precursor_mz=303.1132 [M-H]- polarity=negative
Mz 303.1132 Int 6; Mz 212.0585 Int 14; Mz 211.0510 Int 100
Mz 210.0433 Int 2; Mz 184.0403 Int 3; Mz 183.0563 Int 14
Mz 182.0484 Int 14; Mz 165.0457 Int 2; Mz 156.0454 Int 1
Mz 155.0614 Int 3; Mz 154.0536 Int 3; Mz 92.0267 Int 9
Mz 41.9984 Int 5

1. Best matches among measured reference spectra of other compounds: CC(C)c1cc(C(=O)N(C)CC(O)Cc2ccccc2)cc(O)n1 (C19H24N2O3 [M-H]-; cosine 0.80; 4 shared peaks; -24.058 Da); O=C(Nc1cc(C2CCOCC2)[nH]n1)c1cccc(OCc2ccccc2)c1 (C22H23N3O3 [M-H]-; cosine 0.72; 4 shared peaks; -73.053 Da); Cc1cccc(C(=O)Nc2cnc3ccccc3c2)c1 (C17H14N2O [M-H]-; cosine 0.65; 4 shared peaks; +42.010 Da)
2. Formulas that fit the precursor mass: C11H20N4O4S (-0.2 ppm), C19H16N2O2 (-2.3 ppm), C12H21F4O2P (-3.5 ppm), C8H21FN4O5S (-3.9 ppm), C13H21ClN2O4 (+4.9 ppm); 20 CHNOPSFCl formulas within 5 ppm
3. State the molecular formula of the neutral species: C19H16N2O2
4. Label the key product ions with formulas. 212.0585 C12H8N2O2-, 211.0510 C12H7N2O2-, 183.0563 C11H7N2O-, 92.0267 C6H4O-, 41.9984 CNO-
5. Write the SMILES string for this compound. O=C(Nc1cccnc1)c1ccc(OCc2ccccc2)cc1
6. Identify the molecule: 4-(benzyloxy)-N-(pyridin-3-yl)benzamide
7. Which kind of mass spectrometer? Orbitrap ID-X, MSn scans merged into one pseudo-MS2
8. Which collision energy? stepped or merged NCE 20/30/40/60
